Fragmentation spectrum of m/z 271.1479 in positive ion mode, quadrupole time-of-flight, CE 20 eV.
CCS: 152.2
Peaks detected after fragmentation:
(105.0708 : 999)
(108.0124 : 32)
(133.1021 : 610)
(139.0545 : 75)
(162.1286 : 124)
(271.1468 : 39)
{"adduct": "[M+H]+", "neutral_mass": "270.1402", "formula": "C13H22N2O2S", "rdbe": "4", "groups": "sulfonamide; benzene ring", "smiles": "Cc1ccc(CC(C)N(C)S(=O)(=O)N(C)C)cc1"}
